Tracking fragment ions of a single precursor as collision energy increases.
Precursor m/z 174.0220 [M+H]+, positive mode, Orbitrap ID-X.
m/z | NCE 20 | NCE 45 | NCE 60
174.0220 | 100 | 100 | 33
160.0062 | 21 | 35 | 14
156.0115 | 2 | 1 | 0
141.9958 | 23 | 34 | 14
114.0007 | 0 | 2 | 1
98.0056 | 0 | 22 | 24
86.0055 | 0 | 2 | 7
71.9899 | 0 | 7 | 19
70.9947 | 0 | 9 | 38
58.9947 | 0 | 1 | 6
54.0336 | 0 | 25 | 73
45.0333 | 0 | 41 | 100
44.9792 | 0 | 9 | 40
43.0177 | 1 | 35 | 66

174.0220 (C6H8NO3S+) dominates at low energy and 45.0333 (C2H5O+) at high energy.
1. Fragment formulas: 160.0062 C5H6NO3S+; 141.9958 C5H4NO2S+; 98.0056 C4H4NS+; 45.0333 C2H5O+; 43.0177 C2H3O+
2. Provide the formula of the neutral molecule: C6H7NO3S
3. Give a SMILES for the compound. COCc1nc(C(=O)O)cs1
